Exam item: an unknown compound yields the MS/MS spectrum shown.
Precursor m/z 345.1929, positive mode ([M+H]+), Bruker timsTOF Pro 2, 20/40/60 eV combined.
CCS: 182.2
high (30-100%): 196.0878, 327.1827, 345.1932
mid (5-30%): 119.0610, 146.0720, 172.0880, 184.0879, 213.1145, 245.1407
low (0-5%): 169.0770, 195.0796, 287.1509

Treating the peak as [M+H]+ leaves a neutral of 345.1929 - 1.0073 = 344.1856 Da.
Filtering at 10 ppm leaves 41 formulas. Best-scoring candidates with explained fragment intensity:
C9H26FN8O3P +2.0 ppm, 83%
C18H24N4O3 +2.3 ppm, 100%
C10H28N6O5S +4.2 ppm, 83%
C16H21FN8 -4.9 ppm, 80%
C11H21FN10O2 +6.8 ppm, 92%
Top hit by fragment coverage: C18H24N4O3 [+2.3 ppm, RDBE 9]
Explained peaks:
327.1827 C18H23N4O2+, loss of water (H2O)
245.1407 C13H17N4O+, loss of C5H8O2
213.1145 C12H13N4+, loss of C6H12O3
196.0878 C12H10N3+, loss of C6H15NO3
184.0879 C11H10N3+, loss of C7H15NO3
172.0880 C10H10N3+, loss of C8H15NO3
146.0720 C8H8N3+, loss of C10H17NO3
Cleavage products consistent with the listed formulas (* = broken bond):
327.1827 *C(C)(C)CC(=O)N1CC(OC)CC1c1nc(-c2cccnc2)c[nH]1
245.1407 *N1CC(OC)CC1c1nc(-c2cccnc2)c[nH]1
213.1145 *C1CC(c2nc(-c3cccnc3)c[nH]2)N(*)C1
172.0880 *CC(*)c1nc(-c2cccnc2)c[nH]1
The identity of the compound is c1[nH]c(C2CC(OC)CN2C(=O)CC(C)(C)O)nc1-c1cccnc1, formula C18H24N4O3.
